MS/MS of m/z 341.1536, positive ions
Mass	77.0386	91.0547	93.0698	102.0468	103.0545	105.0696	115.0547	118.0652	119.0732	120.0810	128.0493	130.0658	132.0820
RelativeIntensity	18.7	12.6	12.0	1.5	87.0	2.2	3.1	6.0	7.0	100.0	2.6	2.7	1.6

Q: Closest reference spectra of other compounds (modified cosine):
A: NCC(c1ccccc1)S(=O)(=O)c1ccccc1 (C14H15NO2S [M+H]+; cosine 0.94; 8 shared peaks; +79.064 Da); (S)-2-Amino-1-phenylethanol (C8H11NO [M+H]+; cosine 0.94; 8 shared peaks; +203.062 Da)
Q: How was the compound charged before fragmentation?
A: [M+H]+
Q: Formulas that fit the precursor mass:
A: C24H20O2 (0.0 ppm), C16H24N2O4S (+1.9 ppm), C9H21FN8O3S (+6.4 ppm), C16H25ClN4S (-7.4 ppm); 59 CHNOPSFCl formulas within 10 ppm
Q: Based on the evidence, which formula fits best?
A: C16H24N2O4S
Q: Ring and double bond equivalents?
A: 6
Q: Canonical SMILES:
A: CCS(=O)(=O)NCC(=O)N1CC(c2ccccc2)OCC1(C)C
Q: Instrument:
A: Bruker timsTOF Pro 2
Q: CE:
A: 60 eV
Q: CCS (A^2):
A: 170.8
